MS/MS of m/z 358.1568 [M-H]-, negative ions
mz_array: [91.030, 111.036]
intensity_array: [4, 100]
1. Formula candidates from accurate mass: C15H26F4NO2P (+1.0 ppm), C19H22FN3O3 (-1.2 ppm), C19H25ClF3N (+3.7 ppm); 66 CHNOPSFCl formulas within 10 ppm
2. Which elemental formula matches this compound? C19H22FN3O3
3. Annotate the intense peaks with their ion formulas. 111.036 C5H4FN2-; 91.030 C5H3N2-
4. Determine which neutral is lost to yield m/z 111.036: C14H17NO3
5. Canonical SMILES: O=C(NCc1cccc(OC)c1OC1CCCC1)Nc1ccncc1F
6. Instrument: Bruker timsTOF Pro 2
7. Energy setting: 40 eV
8. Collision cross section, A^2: 190.1
